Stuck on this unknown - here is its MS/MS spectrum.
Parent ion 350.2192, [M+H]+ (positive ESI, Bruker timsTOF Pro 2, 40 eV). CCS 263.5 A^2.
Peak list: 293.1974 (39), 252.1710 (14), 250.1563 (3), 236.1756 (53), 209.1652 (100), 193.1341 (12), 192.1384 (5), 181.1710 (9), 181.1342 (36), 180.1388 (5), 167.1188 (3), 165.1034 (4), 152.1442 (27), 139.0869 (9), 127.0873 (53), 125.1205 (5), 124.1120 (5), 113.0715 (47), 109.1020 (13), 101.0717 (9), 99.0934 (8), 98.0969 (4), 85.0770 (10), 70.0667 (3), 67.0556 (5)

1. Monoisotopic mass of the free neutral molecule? 349.2114
2. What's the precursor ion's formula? C17H28N5O3+
3. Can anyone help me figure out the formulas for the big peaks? 236.1756 C13H22N3O+; 209.1652 C12H21N2O+; 127.0873 C6H11N2O+
4. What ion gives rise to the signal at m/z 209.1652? C12H21N2O+
5. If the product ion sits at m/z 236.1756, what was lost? C4H6N2O2
6. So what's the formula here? C17H27N5O3
7. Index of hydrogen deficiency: 7
8. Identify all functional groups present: amide, lactam, tertiary amine
9. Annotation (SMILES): n1onc(C)c1CC(=O)NC1CCN(C2CCNC2=O)CC(C)(C)C1
10. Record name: N-[6,6-dimethyl-1-(2-oxopyrrolidin-3-yl)azepan-4-yl]-2-(4-methyl-1,2,5-oxadiazol-3-yl)acetamide
